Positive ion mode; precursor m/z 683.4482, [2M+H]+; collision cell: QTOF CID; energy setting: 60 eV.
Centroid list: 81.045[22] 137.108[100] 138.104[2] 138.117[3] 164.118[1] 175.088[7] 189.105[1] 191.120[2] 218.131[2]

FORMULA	C19H27N5O
GROUPS	lactam, secondary amine, pyridine, pyrazole
SMILES	CC(C)Cn1cc(CNCC2CC(=O)N(C)C2c2cccnc2)cn1
